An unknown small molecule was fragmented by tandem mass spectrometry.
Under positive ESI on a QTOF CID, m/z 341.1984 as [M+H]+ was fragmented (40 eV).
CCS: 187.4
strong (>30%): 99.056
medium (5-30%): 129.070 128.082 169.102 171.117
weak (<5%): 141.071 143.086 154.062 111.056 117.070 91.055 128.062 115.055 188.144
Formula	C19H24N4O2
Name	3-[2-(3-methyl-1,2,4-oxadiazol-5-yl)ethyl]-1-{tricyclo[8.2.1.0,3,8]trideca-3,5,7-trien-13-yl}urea
Smiles	Cc1noc(CCNC(=O)NC2C3CCC2Cc2ccccc2C3)n1
